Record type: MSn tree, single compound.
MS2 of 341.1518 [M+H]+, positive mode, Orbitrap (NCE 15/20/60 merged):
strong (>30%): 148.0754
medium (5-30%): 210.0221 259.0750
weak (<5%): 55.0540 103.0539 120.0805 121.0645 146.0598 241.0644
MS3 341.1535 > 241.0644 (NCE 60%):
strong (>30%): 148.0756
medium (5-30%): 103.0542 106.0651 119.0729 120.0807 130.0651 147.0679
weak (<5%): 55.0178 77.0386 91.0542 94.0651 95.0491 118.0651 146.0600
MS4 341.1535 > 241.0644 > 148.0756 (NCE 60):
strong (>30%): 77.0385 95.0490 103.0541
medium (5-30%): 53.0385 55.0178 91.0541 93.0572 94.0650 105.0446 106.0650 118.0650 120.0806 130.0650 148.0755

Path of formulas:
C16H25N2O4S+ -(C6H12O)-> C10H13N2O3S+ -(CH3NO2S)-> C9H10NO+
Formula: C16H24N2O4S
Smiles: CN(C1CCCCC1)S(=O)(=O)Nc1cccc(CCC(=O)O)c1
